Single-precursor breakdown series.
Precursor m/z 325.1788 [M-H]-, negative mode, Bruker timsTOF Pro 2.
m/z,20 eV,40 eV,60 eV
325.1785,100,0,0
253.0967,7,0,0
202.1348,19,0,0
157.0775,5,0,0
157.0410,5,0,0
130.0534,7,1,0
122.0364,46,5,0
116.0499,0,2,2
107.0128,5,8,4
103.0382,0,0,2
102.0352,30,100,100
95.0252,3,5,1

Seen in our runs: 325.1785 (C17H21N6O-) tops the low-energy scan, 102.0352 (C7H4N-) tops the high-energy scan.
{"fragments": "202.1348 C12H16N3-; 122.0364 C5H4N3O-; 102.0352 C7H4N-", "formula": "C17H22N6O", "name": "1-[(4-cyanophenyl)methyl]-1-[2-(dimethylamino)ethyl]-3-(1-methyl-1H-pyrazol-4-yl)urea", "smiles": "CN(C)CCN(Cc1ccc(C#N)cc1)C(=O)Nc1cnn(C)c1"}
